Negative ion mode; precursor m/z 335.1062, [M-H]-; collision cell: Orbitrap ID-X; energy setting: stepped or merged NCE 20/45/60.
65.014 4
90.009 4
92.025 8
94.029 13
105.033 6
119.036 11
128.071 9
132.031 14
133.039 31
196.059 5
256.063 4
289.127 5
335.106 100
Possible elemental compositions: C17H13FN6O (0.0 ppm), C18H21ClO4 (+1.9 ppm), C17H21O5P (+2.4 ppm), C22H15F3 (+2.7 ppm), C15H18FN4O2P (-5.0 ppm); 43 CHNOPSFCl formulas within 5 ppm
What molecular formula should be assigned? C17H13FN6O
Enter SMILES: c1ncccc1Oc1ccc(CNc2ncnc3[nH]ncc23)cc1F
